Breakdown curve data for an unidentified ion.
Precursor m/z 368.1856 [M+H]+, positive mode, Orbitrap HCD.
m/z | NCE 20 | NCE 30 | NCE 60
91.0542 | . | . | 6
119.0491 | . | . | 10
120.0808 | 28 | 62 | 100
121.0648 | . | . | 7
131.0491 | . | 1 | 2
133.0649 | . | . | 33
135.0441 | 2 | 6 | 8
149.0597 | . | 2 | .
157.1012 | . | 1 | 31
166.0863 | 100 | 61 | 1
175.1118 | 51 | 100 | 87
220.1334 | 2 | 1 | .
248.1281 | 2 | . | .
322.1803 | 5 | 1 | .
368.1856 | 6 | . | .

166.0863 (C9H12NO2+) is most intense at low collision energy but is overtaken by 120.0808 (C8H10N+) at high collision energy.
Major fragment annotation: 175.1118 C12H15O+, 166.0863 C9H12NO2+, 157.1012 C12H13+, 133.0649 C9H9O+, 120.0808 C8H10N+
What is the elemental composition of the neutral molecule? C22H25NO4
Superclass/class: Organic acids and derivatives > Carboxylic acids and derivatives
Proposed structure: CC1(C)CCc2cc(CC(=O)NC(Cc3ccccc3)C(=O)O)ccc2O1
